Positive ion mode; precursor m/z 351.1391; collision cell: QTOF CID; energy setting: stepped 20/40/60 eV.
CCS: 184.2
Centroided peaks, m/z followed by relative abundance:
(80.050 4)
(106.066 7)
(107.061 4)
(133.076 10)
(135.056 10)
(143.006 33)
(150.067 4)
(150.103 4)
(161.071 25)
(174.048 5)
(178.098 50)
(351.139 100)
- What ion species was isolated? [M+H]+
- What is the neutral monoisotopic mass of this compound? 350.1310
- Composition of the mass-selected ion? C17H21ClFN4O+
- Exercise: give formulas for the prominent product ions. 178.098 C9H12N3O+, 161.071 C9H9N2O+, 143.006 C7H5ClF+, 135.056 C7H7N2O+, 133.076 C8H9N2+
- Formula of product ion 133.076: C8H9N2+
- For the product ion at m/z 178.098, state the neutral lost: C8H9ClFN
- Assigned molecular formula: C17H20ClFN4O
- Compute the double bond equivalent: 9
- What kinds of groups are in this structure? amide; secondary amine; benzene ring; piperidine; pyrazole; aryl fluoride; aryl chloride
- Annotation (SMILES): CN(Cc1ccc(Cl)c(F)c1)C(=O)c1cn[nH]c1C1CCCCN1
